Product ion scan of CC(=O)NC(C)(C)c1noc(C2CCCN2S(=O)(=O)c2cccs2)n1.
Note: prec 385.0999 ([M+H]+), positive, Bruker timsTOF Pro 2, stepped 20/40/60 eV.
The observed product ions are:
**Large [above 30% of base peak]** 216.0158, 146.9581
**Medium [5-30%]** 385.1011, 343.0883, 326.0641, 100.0771, 98.9902, 82.9956
**Small [below 5%]** 344.0850, 325.0769, 152.0534
